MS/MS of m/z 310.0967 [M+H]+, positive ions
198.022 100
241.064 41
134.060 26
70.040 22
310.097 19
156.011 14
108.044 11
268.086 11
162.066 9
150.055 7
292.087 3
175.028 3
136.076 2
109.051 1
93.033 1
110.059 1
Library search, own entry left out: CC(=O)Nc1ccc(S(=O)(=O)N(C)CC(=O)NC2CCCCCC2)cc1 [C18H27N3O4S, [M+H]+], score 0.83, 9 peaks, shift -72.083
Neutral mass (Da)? 309.0896
Predicted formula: C12H15N5O3S
Anyone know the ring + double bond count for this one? 8
Candidate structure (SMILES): CC(=O)Nc1ccc(S(=O)(=O)NCCn2cncn2)cc1
Instrument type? Orbitrap ID-X
Energy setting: NCE 30%
